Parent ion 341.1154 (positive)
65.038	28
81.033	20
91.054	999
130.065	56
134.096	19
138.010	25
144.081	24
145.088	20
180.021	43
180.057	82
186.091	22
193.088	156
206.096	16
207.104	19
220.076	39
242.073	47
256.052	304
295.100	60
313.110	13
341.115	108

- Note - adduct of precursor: [M+H]+
- Candidate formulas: C18H17ClN4O (-2.8 ppm), C11H13F5N6O (+3.0 ppm), C10H19Cl2FN8 (-3.7 ppm); 43 CHNOPSFCl formulas within 5 ppm
- Suggest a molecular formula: C18H17ClN4O
- Exercise: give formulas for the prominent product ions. 130.065 C9H8N+, 91.054 C7H7+
- Structure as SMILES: CCN(Cc1ccccc1)C(=O)c1cn(-c2ccccc2Cl)nn1
- Instrument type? Orbitrap ID-X
- Energy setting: merged NCE 20/30/60
